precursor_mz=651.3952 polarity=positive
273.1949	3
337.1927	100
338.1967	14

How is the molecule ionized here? [2M+Na]+. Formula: C16H30N2O2S. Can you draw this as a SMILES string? CC(CS(C)=O)NC(=O)N1CCCC2(CCCCC2)CC1. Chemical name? N-(1-methanesulfinylpropan-2-yl)-9-azaspiro[5.6]dodecane-9-carboxamide. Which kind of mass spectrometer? Bruker timsTOF Pro 2. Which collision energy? 40 eV. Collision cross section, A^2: 258.7.
